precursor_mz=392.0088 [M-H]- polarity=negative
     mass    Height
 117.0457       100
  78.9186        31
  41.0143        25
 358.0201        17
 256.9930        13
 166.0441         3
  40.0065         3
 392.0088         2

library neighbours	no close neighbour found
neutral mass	393.0147
formula	C16H16BrN3O2S
fragments	256.9930 C9H10BrN2O2-, 166.0441 C7H8N3S-, 78.9186 Br-, 41.0143 CHN2-, 40.0065 CN2-
smiles	COc1ccc(CC(=O)NNC(=S)Nc2ccccc2)cc1Br
instrument	Orbitrap ID-X, MSn scans merged into one pseudo-MS2
collision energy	stepped or merged NCE 20/30/40/60
